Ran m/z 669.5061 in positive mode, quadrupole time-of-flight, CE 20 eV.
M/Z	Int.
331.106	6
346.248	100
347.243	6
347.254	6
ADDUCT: [2M+Na]+
NEUTRAL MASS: 323.2573
FORMULA: C18H33N3O2
